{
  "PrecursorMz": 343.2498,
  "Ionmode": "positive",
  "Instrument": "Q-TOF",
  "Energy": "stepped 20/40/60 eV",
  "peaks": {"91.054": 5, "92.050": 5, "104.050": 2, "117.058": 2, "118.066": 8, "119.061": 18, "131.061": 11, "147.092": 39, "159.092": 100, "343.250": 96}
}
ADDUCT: [M+H]+
FORMULA: C20H30N4O
GROUPS: amide; secondary amine; benzene ring; piperidine; imidazole
SMILES: CCn1c(CNC2CCN(C(=O)C(C)(C)C)CC2)nc2ccccc21
